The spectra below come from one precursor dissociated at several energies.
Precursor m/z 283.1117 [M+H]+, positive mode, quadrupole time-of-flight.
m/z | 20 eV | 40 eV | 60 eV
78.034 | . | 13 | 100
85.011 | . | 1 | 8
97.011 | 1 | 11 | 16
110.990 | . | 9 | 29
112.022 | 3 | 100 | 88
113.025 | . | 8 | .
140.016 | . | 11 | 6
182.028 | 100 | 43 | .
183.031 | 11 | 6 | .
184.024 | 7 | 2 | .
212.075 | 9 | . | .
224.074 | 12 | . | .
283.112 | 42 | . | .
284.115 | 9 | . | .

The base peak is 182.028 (C8H8NO2S+) when the collision energy is low and 78.034 (C5H4N+) when it is high.
Q: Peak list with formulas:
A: 224.074 C11H14NO2S+; 182.028 C8H8NO2S+; 140.016 C6H6NOS+; 112.022 C5H6NS+; 110.990 C5H3OS+; 97.011 C5H5S+; 78.034 C5H4N+
Q: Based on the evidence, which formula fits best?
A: C13H18N2O3S
Q: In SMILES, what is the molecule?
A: CC(=O)NCc1ccc(C(=O)NC2CCCOC2)s1
